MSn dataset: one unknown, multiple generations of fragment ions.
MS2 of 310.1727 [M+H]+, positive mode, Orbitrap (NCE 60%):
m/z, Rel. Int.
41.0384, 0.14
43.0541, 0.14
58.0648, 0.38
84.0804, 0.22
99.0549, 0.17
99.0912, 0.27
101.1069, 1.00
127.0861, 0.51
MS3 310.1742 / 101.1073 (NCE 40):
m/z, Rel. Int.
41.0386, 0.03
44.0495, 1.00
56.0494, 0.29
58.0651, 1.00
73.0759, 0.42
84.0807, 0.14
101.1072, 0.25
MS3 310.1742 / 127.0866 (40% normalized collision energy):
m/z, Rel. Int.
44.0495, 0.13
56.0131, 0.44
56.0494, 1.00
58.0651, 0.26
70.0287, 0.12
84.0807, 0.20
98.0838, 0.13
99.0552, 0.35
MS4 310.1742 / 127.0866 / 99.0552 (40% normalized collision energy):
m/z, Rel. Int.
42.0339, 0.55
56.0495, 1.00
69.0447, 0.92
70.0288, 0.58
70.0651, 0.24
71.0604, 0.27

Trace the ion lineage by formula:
C13H23F3N3O2+, minus C8H10F3NO2 gives C5H13N2+
C13H23F3N3O2+, minus C7H12F3NO gives C6H11N2O+, minus C2H4 gives C4H7N2O+
1. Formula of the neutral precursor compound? C13H22F3N3O2
2. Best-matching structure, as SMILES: CC(C)C(=O)N1CCCN(C(=O)NC(C)C(F)(F)F)CC1
3. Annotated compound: 4-(2-methylpropanoyl)-N-(1,1,1-trifluoropropan-2-yl)-1,4-diazepane-1-carboxamide
